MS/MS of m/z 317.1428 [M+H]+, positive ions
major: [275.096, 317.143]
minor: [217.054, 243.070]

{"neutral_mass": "316.1358", "formula": "C16H20N4OS", "fragments": "275.096 C13H15N4OS+", "neutral_losses": "C3H6 (propene) to 275.096", "smiles": "COCCn1c(SC(C)C)nnc1-c1c[nH]c2ccccc12", "instrument": "Orbitrap ID-X", "collision_energy": "NCE 20%"}
